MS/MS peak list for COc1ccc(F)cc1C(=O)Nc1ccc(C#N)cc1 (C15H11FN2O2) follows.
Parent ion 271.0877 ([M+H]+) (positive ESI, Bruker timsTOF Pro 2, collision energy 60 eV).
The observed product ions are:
mz,intensity,formula
74.0165,8,
75.0246,16,
77.0398,6,
81.0148,9,C5H2F+
82.0226,29,C5H3F+
95.0304,60,C6H4F+
97.0455,4,C6H6F+
102.0347,2,
110.0174,100,C6H3FO+
138.0121,13,C7H3FO2+
153.0351,10,C8H6FO2+
Collision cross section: 164.2
